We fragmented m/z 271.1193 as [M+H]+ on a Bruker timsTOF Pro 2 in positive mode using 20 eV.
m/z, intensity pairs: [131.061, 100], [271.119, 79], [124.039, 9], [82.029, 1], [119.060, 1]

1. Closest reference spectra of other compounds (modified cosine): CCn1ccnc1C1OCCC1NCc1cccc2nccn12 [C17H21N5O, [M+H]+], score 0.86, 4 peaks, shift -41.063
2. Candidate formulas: C14H14N4O2 (+1.3 ppm), C8H20Cl2N6 (-2.3 ppm), C9H15ClN8 (+4.5 ppm), C11H20F2O3S (+7.0 ppm); 22 CHNOPSFCl formulas within 10 ppm
3. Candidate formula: C14H14N4O2
4. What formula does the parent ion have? C14H15N4O2+
5. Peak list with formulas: 131.061 C8H7N2+; 124.039 C6H6NO2+
6. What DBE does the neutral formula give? 10
7. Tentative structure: Cc1noc(C)c1C(=O)NCc1cn2ccccc2n1
